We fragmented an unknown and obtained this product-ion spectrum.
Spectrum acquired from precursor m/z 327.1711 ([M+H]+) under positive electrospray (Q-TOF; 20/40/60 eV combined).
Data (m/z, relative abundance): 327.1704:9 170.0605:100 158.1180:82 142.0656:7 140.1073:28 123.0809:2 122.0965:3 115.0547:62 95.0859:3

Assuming [M+H]+, what neutral mass results? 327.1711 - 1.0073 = 326.1638 Da.
At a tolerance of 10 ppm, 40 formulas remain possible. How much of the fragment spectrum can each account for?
C10H24FN6O3P +2.1 ppm, 100%
C19H22N2O3 +2.4 ppm, 100%
C9H20F2N8O3 +3.6 ppm, 78%
Equal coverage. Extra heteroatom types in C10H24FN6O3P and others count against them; C19H22N2O3 stands (+2.4 ppm, RDBE 10).
Candidate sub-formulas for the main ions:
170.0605 C11H8NO+, loss of C8H15NO2
158.1180 C8H16NO2+, loss of C11H7NO
142.0656 C10H8N+, loss of C9H15NO3
140.1073 C8H14NO+, loss of C11H9NO2
Identification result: 3-[1-(5-phenyl-1H-pyrrole-2-carbonyl)piperidin-2-yl]propanoic acid (C19H22N2O3) with SMILES O=C(O)CCC1CCCCN1C(=O)c1ccc(-c2ccccc2)[nH]1.
Mirror-image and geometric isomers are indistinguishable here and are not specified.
